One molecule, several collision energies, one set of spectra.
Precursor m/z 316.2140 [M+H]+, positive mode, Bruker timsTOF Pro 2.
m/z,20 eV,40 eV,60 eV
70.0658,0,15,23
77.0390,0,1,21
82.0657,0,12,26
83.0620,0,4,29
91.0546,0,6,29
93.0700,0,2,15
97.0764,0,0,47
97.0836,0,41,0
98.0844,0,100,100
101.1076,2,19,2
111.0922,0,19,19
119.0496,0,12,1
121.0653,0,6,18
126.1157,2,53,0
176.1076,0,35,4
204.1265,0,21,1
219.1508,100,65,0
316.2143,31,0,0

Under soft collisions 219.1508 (C13H19N2O+) leads; under hard collisions 98.0844 (C5H10N2+) leads.
- Interpreted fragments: 219.1508 C13H19N2O+; 204.1265 C10H14N5+; 176.1076 C11H14NO+; 126.1157 C7H14N2+; 121.0653 C8H9O+; 119.0496 C8H7O+; 111.0922 C6H11N2+; 101.1076 C5H13N2+
- Suggest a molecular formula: C17H25N5O
- Connectivity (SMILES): Cc1nnc(CN2CCN(CCOc3ccccc3)CC2)n1C
